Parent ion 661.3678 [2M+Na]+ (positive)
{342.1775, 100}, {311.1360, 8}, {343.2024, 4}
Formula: C17H25N3O3
Precursor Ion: C34H50N6NaO6+
Fragments: 311.1360 C16H20N2NaO3+
Rdbe: 7
Smiles: O=C(CN1CCCC(Cc2ccccc2OC)C1)NC(=O)NC
Instrument: Bruker timsTOF Pro 2
Collision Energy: 20 eV
Ccs: 259.5
